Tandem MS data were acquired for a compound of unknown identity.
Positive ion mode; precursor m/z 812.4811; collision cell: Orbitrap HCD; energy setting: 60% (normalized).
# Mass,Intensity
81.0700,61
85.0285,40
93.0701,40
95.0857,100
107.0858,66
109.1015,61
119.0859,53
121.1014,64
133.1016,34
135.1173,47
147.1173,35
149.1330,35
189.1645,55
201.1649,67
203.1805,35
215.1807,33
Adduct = [M+NH4]+
Formula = C42H66O14
Smiles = CC1(C)CCC2(C(=O)O)CCC3(C)C(=CCC4C5(C)CCC(OC6OC(C(=O)O)C(O)C(O)C6OC6OC(CO)C(O)C(O)C6O)C(C)(C)C5CCC43C)C2C1
Name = Zingibroside R1
Main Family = Araliaceae
